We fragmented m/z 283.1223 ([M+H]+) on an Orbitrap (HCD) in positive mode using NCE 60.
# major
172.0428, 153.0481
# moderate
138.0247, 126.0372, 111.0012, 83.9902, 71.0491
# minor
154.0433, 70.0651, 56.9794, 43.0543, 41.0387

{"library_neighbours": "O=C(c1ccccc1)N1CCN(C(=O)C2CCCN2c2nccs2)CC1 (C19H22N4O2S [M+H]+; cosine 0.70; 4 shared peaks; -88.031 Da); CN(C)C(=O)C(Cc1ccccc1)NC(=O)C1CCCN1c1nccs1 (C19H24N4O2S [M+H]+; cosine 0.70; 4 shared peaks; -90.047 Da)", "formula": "C12H18N4O2S", "fragments": "153.0481 C7H9N2S+, 138.0247 C6H6N2S+, 126.0372 C6H8NS+, 111.0012 C4H3N2S+, 83.9902 C3H2NS+", "rdbe": "6", "smiles": "CC(C)c1nc(C(=O)NC2CCN(C(N)=O)C2)cs1"}
